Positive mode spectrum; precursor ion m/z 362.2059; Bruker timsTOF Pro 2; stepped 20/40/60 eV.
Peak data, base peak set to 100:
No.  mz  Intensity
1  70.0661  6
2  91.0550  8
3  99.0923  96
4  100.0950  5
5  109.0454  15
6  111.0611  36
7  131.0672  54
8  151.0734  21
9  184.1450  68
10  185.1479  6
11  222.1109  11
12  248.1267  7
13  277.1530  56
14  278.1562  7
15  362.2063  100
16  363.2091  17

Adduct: [M+H]+
Formula: C17H26F3N3O2
Smiles: C1C(C(=O)N2CCN(CC(=O)NCC=C)CC2)CCCC1C(F)(F)F
